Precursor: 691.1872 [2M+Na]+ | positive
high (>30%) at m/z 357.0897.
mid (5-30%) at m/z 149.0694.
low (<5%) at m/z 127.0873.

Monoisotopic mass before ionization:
334.0987
Give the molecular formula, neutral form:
C16H18N2O4S
Looking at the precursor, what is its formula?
C32H36N4NaO8S2+
Annotated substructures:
ester; urea; pyrrolidine; furan; thiophene
Best-matching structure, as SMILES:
Cc1ccc(-c2ccc(C(=O)OCC3CCCN3C(N)=O)s2)o1
Instrument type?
Bruker timsTOF Pro 2
Which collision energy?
20/40/60 eV combined
CCS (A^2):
251.8
